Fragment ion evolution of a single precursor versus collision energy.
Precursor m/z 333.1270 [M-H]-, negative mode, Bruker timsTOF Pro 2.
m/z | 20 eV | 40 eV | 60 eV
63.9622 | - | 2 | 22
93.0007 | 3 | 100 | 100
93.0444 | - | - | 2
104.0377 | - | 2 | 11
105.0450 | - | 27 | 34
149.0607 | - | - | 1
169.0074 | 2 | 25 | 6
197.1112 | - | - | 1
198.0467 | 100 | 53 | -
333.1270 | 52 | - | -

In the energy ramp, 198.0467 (C8H10N2O2S-) starts as the base peak and 93.0007 (C2H5O2S-) ends as it.
{"fragments": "198.0467 C8H10N2O2S-; 169.0074 C6H5N2O2S-; 105.0450 C6H5N2-; 104.0377 C6H4N2-; 93.0007 C2H5O2S-; 63.9622 O2S-", "formula": "C17H22N2O3S", "name": "N-(4-{[(3-methoxy-4-methylphenyl)methyl]amino}phenyl)ethane-1-sulfonamide", "smiles": "CCS(=O)(=O)Nc1ccc(NCc2ccc(C)c(OC)c2)cc1"}
